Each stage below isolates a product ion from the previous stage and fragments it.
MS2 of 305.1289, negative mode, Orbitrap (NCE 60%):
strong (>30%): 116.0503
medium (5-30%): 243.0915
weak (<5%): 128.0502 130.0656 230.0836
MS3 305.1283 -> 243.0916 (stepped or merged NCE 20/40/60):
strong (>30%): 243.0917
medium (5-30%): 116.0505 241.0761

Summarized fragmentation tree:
C19H17N2O2- -(C2H6O2)-> C17H11N2-
- Adduct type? [M-H]-
- Composition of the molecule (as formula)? C19H18N2O2
- Chemical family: Indoles and derivatives / Indoles
- Suggested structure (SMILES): OCC(O)C(c1c[nH]c2ccccc12)c1c[nH]c2ccccc12
- Compound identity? Fusarindole B
